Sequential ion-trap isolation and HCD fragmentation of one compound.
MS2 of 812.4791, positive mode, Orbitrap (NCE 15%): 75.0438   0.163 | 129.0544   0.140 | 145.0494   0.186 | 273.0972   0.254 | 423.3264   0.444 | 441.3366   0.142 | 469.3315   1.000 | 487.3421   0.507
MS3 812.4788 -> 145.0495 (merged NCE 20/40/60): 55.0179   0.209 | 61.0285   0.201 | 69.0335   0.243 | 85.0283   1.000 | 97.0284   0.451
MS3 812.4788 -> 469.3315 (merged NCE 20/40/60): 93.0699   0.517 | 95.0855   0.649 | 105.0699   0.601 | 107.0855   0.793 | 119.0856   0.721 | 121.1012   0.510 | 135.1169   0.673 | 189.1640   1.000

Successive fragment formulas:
C42H70NO14+ -(C36H61NO10)-> C6H9O4+
C42H70NO14+ -(C12H25NO10)-> C30H45O4+
What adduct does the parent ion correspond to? [M+NH4]+
Anyone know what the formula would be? C42H66O14
State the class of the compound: Prenol lipids / Terpene glycosides
Biosynthetic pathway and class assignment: Terpenoids / Triterpenoids / Ursane and Taraxastane triterpenoids
SMILES: CC1CCC2(C(=O)O)CCC3(C(=O)O)C(=CCC4C5(C)CCC(OC6OC(C)C(O)C(OC7OC(CO)C(O)C(O)C7O)C6O)C(C)(C)C5CCC43C)C2C1C
Annotated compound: Quinovic acid glycoside 2
